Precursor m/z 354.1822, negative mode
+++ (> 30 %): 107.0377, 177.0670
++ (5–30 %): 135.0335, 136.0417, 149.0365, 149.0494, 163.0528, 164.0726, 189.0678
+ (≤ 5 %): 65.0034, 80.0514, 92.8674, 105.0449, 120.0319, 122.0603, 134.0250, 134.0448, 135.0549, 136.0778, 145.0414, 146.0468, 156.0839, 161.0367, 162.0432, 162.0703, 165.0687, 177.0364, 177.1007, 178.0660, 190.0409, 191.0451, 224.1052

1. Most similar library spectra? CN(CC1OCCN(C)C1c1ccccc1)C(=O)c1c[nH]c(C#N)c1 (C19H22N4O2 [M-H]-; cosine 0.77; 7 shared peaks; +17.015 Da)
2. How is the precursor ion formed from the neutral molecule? [M-H]-
3. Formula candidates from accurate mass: C20H25N3O3 (-0.3 ppm), C13H25N9OS (-2.3 ppm), C14H27F2N3O5 (-6.8 ppm), C10H23F6N7 (-6.9 ppm); 44 CHNOPSFCl formulas within 10 ppm
4. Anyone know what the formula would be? C20H25N3O3
5. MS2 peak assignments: 177.0670 C9H9N2O2-; 163.0528 C8H7N2O2-; 107.0377 C6H5NO-
6. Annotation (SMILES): Cc1cc(=O)[nH]cc1C(=O)N(C)CC1OCCN(C)C1c1ccccc1
7. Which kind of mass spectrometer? Bruker timsTOF Pro 2
8. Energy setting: 60 eV
9. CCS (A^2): 185.4
